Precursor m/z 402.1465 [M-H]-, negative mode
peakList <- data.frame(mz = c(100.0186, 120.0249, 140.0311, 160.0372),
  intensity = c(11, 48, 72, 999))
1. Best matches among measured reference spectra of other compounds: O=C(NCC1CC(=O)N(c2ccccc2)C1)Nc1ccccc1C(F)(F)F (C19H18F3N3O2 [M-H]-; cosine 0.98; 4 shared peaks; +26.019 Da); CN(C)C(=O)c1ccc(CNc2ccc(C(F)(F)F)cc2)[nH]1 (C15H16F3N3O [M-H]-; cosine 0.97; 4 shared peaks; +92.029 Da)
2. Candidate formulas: C10H20F3N9O5 (-0.4 ppm), C18H24F3N3O2S (-0.9 ppm), C13H30N3O7PS (-1.1 ppm), C16H31Cl2NO6 (+2.3 ppm), C18H30ClN3OS2 (+4.7 ppm); 61 CHNOPSFCl formulas within 5 ppm
3. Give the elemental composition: C18H24F3N3O2S
4. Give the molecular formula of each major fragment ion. 160.0372 C7H5F3N-; 140.0311 C7H4F2N-; 120.0249 C7H3FN-
5. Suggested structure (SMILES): FC(F)(F)c1ccccc1NC(=O)NCC1(N2CCOCC2)CCSCC1
6. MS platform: Orbitrap ID-X
7. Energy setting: NCE 60
